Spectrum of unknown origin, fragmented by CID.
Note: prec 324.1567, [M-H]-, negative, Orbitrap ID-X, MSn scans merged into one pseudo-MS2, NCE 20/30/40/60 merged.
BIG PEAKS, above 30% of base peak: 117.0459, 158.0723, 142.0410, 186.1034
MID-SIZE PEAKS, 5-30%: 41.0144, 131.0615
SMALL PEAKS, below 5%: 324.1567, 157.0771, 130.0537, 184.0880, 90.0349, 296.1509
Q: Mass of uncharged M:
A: 325.1651
Q: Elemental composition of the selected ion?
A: C16H18N7O-
Q: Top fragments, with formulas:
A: 186.1034 C11H12N3-; 158.0723 C9H8N3-; 157.0771 C10H9N2-; 142.0410 C8H4N3-; 131.0615 C8H7N2-; 117.0459 C7H5N2-
Q: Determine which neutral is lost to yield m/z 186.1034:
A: C5H6N4O
Q: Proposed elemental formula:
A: C16H19N7O
Q: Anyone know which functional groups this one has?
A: amide; benzene ring; pyrrolidine; imidazole
Q: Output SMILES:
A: O=C(CCCn1cnnn1)N1CCCC1c1nc2ccccc2[nH]1
